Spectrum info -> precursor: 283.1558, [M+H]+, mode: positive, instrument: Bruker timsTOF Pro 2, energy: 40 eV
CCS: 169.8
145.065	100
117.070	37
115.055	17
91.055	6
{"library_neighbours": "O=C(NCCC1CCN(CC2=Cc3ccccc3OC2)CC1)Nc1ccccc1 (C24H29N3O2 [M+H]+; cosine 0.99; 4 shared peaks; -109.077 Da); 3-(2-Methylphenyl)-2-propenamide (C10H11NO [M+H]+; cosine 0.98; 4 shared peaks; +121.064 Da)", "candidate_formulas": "C13H27FOS2 (-0.8 ppm), C16H18N4O (+1.6 ppm), C16H26S2 (+3.3 ppm), C15H22O5 (+6.4 ppm); 18 CHNOPSFCl formulas within 10 ppm", "formula": "C16H18N4O", "groups": "amide, benzene ring", "smiles": "N(C(=O)c1ccc2c(c1)CCC2)c1nnc(C)n1C1CC1", "name": "N-(4-cyclopropyl-5-methyl-4H-1,2,4-triazol-3-yl)-2,3-dihydro-1H-indene-5-carboxamide"}
